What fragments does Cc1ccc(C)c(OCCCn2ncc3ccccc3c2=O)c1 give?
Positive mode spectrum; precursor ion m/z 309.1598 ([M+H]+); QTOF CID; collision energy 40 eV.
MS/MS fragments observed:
159.056, int 1.000 "C9H7N2O+" | 187.087, int 0.237 "C11H11N2O+" | 132.045, int 0.136 | 147.056, int 0.023 "C8H7N2O+" | 104.050, int 0.023
